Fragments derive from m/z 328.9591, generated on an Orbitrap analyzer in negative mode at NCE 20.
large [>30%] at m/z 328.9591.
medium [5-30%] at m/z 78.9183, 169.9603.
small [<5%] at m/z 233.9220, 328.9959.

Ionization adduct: [M-H]-
Formula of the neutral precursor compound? C11H11BrN2O3S
Fragment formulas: 169.9603 C6H5BrN-; 78.9183 Br-
Identify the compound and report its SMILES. c1(NS(=O)(=O)c2c(C)noc2C)ccc(Br)cc1
